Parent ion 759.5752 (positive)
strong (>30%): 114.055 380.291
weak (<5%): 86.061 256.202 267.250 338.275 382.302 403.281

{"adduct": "[2M+H]+", "formula": "C21H37N3O3", "fragments": "380.291 C21H38N3O3+, 114.055 C5H8NO2+, 86.061 C4H8NO+", "groups": "amide", "smiles": "CC(=O)N(C)CC(=O)NCC1CCC(CNC(=O)C2CCC(C)CC2)CC1", "instrument": "Bruker timsTOF Pro 2", "collision_energy": "40 eV", "ccs": "278.4"}
